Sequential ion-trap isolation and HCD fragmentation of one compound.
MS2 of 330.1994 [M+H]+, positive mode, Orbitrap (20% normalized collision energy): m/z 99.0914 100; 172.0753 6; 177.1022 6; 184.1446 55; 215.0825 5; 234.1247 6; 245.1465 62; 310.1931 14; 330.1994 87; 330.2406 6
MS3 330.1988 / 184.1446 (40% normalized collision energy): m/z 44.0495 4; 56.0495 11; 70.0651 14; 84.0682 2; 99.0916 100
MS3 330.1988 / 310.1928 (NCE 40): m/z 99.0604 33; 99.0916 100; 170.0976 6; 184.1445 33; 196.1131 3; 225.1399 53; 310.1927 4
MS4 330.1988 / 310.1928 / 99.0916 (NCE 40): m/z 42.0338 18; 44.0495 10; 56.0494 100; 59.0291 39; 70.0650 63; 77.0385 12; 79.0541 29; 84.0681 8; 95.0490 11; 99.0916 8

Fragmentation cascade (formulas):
C16H26F2N3O2+, minus C7H8F2O gives C9H18N3O+
C16H26F2N3O2+, minus FH gives C16H25FN3O2+, minus C11H14FNO2 gives C5H11N2+
{"formula": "C16H25F2N3O2", "smiles": "O=C(CN1CCN(C(=O)C2CCCC(F)(F)C2)CC1)NC1CC1"}
